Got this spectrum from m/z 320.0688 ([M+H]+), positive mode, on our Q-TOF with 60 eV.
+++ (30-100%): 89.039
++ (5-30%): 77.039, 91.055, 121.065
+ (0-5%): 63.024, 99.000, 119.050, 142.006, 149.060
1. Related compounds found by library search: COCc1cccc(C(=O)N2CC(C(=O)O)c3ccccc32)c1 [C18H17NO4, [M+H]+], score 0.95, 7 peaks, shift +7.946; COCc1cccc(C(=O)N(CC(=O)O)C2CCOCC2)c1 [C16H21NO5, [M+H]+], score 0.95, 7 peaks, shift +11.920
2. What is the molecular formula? C16H14ClNO4
3. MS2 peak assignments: 149.060 C9H9O2+, 121.065 C8H9O+, 119.050 C8H7O+, 91.055 C7H7+, 89.039 C7H5+, 77.039 C6H5+
4. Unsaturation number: 10
5. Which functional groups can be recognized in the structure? carboxylic acid; amide; methoxy; benzene ring; aryl chloride
6. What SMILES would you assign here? COCc1cccc(C(=O)Nc2ccc(C(=O)O)c(Cl)c2)c1
